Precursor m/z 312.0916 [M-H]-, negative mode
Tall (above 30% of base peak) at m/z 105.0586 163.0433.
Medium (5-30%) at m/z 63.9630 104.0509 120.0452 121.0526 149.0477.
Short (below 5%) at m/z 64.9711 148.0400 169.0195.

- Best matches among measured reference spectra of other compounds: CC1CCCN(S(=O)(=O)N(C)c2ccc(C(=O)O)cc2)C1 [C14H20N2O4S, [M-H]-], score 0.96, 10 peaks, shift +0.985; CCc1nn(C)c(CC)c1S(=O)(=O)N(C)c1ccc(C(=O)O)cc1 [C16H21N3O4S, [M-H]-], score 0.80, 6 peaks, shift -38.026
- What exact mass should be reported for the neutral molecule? 313.0984
- Candidate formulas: C14H19NO5S (+1.5 ppm), C9H17ClF5N3O (+2.7 ppm), C12H16FN5O2S (-6.4 ppm), C10H12F5N5O (+8.5 ppm); 45 CHNOPSFCl formulas within 10 ppm
- State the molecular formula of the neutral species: C14H19NO5S
- Write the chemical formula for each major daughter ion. 163.0433 C6H11O3S-, 120.0452 C7H6NO-, 105.0586 C7H7N-, 104.0509 C7H6N-, 63.9630 O2S-
- Which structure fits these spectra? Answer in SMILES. CN(c1ccc(C(=O)O)cc1)S(=O)(=O)CC1CCCCO1
- Instrument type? Bruker timsTOF Pro 2
- Energy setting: 40 eV
- Collision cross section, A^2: 175.6
